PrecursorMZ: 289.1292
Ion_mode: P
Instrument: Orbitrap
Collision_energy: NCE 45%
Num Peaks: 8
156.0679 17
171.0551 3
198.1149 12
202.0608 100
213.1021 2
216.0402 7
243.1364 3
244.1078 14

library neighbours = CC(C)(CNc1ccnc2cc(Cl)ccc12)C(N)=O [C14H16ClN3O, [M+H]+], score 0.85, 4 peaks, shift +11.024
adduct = [M+H]+
candidate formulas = C14H16N4O3 (-1.1 ppm), C13H24Cl2F2 (-1.4 ppm), C13H20O7 (+3.5 ppm); 15 CHNOPSFCl formulas within 5 ppm
formula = C14H16N4O3
rdbe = 9
groups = amide, nitro, benzene ring, pyridine
smiles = CC(C)(CNc1ccnc2c([N+](=O)[O-])cccc12)C(N)=O
